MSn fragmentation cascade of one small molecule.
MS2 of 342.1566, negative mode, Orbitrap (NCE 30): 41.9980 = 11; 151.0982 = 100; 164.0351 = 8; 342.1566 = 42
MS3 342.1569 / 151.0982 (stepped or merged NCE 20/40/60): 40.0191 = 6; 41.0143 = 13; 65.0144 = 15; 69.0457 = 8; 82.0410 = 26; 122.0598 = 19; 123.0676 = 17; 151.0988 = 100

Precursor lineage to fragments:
C17H20N5O3-, minus C10H9NO3 gives C7H11N4-
{"adduct": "[M-H]-", "formula": "C17H21N5O3", "smiles": "CCNc1cc(NCCNC(=O)c2ccc3c(c2)OCO3)nc(C)n1"}
